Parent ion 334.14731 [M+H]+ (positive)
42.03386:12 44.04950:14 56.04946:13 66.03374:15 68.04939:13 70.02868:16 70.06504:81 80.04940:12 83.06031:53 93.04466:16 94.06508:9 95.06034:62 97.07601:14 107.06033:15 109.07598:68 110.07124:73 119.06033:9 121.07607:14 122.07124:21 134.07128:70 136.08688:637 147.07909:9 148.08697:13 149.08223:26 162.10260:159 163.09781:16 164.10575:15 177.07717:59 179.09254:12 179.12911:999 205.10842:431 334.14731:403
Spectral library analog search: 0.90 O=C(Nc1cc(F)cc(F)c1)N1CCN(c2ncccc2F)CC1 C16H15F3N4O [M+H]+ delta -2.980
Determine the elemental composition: C16H17F2N5O
Fragment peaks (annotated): 205.10842 C10H13N4O+; 179.12911 C9H15N4+; 162.10260 C9H12N3+; 136.08688 C7H10N3+; 70.06504 C4H8N+
Functional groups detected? urea, benzene ring, piperazine, aryl fluoride
Compound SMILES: Cc1ccc(N2CCN(C(=O)Nc3cc(F)cc(F)c3)CC2)nn1
Which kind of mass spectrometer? Orbitrap ID-X, MSn scans merged into one pseudo-MS2
Collision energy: merged NCE 20/30/40/60
